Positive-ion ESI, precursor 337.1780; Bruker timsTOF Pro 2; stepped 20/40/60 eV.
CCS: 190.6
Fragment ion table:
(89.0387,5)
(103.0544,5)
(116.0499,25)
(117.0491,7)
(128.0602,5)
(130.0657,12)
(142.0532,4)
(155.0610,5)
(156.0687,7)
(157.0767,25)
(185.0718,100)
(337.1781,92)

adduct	[M+H]+
neutral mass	336.1699
precursor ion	C18H21N6O+
fragments	185.0718 C11H9N2O+; 157.0767 C10H9N2+; 116.0499 C8H6N+
formula	C18H20N6O
rdbe	12
groups	amide, benzene ring, pyrazole
smiles	c1cc(-n2ccc(C)n2)ccc1C(=O)N1CCn2c(CC)nnc2C1
name	1-(4-{3-ethyl-5H,6H,7H,8H-[1,2,4]triazolo[4,3-a]pyrazine-7-carbonyl}phenyl)-3-methyl-1H-pyrazole
